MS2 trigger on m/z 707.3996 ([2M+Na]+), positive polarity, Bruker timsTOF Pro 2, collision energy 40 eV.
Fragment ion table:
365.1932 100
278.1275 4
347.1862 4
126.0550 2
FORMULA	C19H26N4O2
FRAGMENTS	278.1275 C15H17N3NaO+
SMILES	CN(C)C(=O)CC1(O)CCCN(Cc2c[nH]nc2-c2ccccc2)C1
NAME	2-{3-hydroxy-1-[(3-phenyl-1H-pyrazol-4-yl)methyl]piperidin-3-yl}-N,N-dimethylacetamide
